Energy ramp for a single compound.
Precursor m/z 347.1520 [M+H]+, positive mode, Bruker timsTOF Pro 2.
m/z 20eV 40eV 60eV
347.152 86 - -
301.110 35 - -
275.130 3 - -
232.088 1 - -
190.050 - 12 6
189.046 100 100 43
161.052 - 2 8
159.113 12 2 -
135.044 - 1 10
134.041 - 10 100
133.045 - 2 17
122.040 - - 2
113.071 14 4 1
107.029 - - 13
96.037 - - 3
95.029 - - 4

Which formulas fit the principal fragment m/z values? 301.110 C15H14FN4O2+; 189.046 C10H6FN2O+; 159.113 C7H15N2O2+; 113.071 C5H9N2O+
State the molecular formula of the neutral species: C17H19FN4O3
Putative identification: ethyl 4-[5-(4-fluorophenyl)-1H-pyrazole-3-carbonyl]piperazine-1-carboxylate
Structure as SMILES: CCOC(=O)N1CCN(C(=O)c2cc(-c3ccc(F)cc3)[nH]n2)CC1
